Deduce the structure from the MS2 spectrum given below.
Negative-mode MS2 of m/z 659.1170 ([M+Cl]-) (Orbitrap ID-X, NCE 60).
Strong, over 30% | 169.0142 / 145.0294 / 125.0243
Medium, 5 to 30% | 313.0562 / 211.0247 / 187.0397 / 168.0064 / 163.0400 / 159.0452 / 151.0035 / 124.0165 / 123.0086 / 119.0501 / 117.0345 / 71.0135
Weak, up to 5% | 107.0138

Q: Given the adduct [M+Cl]-, what is the neutral mass? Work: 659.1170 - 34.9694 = 624.1476 Da.
Q: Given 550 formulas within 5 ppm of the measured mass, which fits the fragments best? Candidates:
C17H22F6N10O9 +0.1 ppm, 100%
C29H30F2O11S -0.1 ppm, 100%
C21H26F2N6O14 +0.1 ppm, 100%
C25H21FN10O9 -0.2 ppm, 100%
C31H28O14 -0.5 ppm, 100%
Candidate C31H28O14 preferred (-0.5 ppm, RDBE 18); candidates such as C17H22F6N10O9 achieve the same coverage only with more heteroatom kinds.
Subformula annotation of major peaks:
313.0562 C13H13O9-, loss of C18H15ClO5
211.0247 C9H7O6-, loss of C22H21ClO8
169.0142 C7H5O5-, loss of C24H23ClO9; gallate
163.0400 C9H7O3-, loss of C22H21ClO11; coumarate
145.0294 C9H5O2-, loss of C22H23ClO12
125.0243 C6H5O3-, loss of C25H23ClO11
124.0165 C6H4O3-, loss of C25H24ClO11
119.0501 C8H7O-, loss of C23H21ClO13
117.0345 C8H5O-, loss of C23H23ClO13
This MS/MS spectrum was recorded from O=C(C=Cc1ccc(O)cc1)OCC1OC(OC(=O)c2cc(O)c(O)c(O)c2)C(OC(=O)C=Cc2ccc(O)cc2)C(O)C1O, which has the formula C31H28O14.
